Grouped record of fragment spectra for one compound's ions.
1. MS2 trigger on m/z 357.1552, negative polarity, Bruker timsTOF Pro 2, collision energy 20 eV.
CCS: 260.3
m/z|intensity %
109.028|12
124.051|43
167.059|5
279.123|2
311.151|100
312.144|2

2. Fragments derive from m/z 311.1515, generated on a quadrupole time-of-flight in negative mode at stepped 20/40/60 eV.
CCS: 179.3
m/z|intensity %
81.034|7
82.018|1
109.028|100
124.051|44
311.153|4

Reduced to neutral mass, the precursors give 312.1570 from 357.1552 as [M+HCOO]-; 312.1588 from 311.1515 as [M-H]-.
Give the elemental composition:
C17H20N4O2
Main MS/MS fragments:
from the [M-H]- precursor, 124.051 C5H6N3O-, 81.034 C5H5O-
Suggested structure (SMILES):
COc1ncncc1NC(=O)NC(Cc1ccccc1)C1CC1
